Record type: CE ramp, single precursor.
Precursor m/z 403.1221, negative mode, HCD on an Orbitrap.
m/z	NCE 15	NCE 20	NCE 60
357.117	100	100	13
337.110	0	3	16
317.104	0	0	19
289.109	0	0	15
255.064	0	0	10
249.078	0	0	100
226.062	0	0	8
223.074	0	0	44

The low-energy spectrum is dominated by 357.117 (C18H15F2N4O2-), the high-energy spectrum by 249.078 (C14H9N4O-).
ADDUCT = [M+HCOO]-
FORMULA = C18H16F2N4O2
SMILES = Cn1c(=O)[nH]c2ncc(-c3cccc(C(=O)NC4(C(F)F)CC4)c3)cc21
